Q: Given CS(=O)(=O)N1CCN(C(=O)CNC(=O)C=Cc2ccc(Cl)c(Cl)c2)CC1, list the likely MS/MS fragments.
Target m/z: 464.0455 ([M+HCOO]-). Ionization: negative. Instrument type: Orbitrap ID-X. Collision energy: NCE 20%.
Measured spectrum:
ProductMz | 44.9978 | 163.0542 | 253.9769 | 340.0603 | 374.9961 | 418.0386
rel. int. | 3 | 22 | 23 | 3 | 3 | 100
label | - | C5H11N2O2S- | - | - | - | C16H18Cl2N3O4S-
